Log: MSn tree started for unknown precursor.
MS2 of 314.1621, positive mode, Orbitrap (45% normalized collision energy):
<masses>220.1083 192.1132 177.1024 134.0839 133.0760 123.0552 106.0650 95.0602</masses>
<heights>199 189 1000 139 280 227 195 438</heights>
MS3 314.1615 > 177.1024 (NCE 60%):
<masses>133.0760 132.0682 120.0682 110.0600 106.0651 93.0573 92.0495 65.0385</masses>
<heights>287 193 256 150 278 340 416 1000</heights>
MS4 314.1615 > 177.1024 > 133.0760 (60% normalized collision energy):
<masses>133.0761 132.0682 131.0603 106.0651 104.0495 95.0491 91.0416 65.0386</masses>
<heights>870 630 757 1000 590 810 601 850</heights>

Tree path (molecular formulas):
C16H20N5O2+ -(C6H7N3O)-> C10H13N2O+ -(C2H4O)-> C8H9N2+
- By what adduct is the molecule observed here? [M+H]+
- Proposed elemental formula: C16H19N5O2
- Elucidated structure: Cc1cc(C(=O)NCc2cccc(N3CCOCC3)n2)cnn1
